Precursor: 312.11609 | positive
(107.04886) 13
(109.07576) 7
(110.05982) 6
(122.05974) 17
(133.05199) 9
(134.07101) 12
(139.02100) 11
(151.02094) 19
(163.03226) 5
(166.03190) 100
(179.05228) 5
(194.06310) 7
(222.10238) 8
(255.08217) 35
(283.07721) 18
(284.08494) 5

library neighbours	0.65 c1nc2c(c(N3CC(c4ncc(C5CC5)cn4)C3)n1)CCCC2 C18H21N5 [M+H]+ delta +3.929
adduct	[M+H]+
formula	C17H17N3OS
fragments	283.07721 C15H13N3OS+; 109.07576 C6H9N2+; 107.04886 C7H7O+
rdbe	11
smiles	CCOc1ccc(-c2csc(Nc3cc(C)ccn3)n2)cc1
instrument	Orbitrap ID-X
collision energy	60% (normalized)
